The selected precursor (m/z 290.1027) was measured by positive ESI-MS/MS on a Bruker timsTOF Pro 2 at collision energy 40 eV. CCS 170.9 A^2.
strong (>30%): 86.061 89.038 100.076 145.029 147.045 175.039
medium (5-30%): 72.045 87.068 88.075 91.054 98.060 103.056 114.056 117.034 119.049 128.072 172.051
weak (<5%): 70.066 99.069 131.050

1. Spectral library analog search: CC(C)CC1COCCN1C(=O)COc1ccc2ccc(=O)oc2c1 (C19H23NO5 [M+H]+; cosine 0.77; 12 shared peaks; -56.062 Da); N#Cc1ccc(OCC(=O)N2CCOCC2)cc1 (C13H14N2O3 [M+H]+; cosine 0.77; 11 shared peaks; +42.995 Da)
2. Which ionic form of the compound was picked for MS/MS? [M+H]+
3. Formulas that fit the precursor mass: C15H15NO5 (+1.4 ppm), C16H19NS2 (-1.6 ppm), C10H18F3NO3S (-1.8 ppm), C7H20ClN5O3S (-7.3 ppm), C15H16ClN3O (-9.6 ppm); 33 CHNOPSFCl formulas within 10 ppm
4. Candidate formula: C15H15NO5
5. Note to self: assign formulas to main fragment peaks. 175.039 C10H7O3+, 147.045 C9H7O2+, 145.029 C9H5O2+, 117.034 C8H5O+, 100.076 C5H10NO+, 88.075 C4H10NO+, 86.061 C4H8NO+, 72.045 C3H6NO+
6. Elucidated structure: O=C(COc1ccc2ccc(=O)oc2c1)N1CCOCC1
